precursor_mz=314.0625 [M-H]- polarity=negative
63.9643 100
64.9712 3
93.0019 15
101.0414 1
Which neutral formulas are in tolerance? C14H18ClNO3S (+0.6 ppm), C20H10FNO2 (+0.7 ppm), C11H19ClFNO4S (-3.0 ppm), C12H15ClFN5S (-7.3 ppm), C18H9F4N (+8.5 ppm); 61 CHNOPSFCl formulas within 10 ppm
Composition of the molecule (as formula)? C14H18ClNO3S
What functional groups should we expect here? amide; sulfone; benzene ring; aryl chloride
Canonical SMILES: O=S1(=O)CCC(NC(=O)CCc2ccccc2Cl)C1C
Instrument: Bruker timsTOF Pro 2
Collision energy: 60 eV
Collision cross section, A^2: 172.3
